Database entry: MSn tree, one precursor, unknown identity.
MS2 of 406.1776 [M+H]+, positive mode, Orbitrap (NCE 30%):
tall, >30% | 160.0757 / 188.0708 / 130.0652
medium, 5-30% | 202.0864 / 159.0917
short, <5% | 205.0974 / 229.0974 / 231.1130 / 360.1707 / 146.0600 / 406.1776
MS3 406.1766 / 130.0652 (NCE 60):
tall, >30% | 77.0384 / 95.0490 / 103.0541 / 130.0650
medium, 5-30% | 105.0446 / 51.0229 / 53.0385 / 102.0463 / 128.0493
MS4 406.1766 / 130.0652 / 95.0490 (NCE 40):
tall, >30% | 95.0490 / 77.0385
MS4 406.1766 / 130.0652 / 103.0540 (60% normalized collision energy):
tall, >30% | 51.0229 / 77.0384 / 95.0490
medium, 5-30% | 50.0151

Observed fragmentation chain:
C23H24N3O4+, minus C14H16N2O4 gives C9H8N+, minus CHN gives C8H7+
1. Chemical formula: C23H23N3O4
2. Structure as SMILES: COc1ccc2c(ccn2CCC(=O)NC(Cc2c[nH]c3ccccc23)C(=O)O)c1
